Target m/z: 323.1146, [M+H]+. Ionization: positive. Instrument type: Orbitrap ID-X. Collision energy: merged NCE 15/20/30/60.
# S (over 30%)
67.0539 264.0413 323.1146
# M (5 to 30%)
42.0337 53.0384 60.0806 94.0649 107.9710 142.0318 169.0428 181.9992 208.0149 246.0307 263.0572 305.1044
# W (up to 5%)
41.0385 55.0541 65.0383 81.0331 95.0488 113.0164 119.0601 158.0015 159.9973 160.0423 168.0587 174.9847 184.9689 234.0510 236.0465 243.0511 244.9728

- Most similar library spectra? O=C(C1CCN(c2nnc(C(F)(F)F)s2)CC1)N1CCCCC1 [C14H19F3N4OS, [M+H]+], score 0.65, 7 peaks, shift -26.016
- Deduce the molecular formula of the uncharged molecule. C12H17F3N4OS
- Assigned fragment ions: 264.0413 C9H9F3N3OS+; 263.0572 C9H10F3N4S+; 181.9992 C4H3F3N3S+; 67.0539 C5H7+; 53.0384 C4H5+
- Which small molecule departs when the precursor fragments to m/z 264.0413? C3H9N
- Deduced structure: CCCNC(=O)C1CCCN(c2nc(C(F)(F)F)ns2)C1
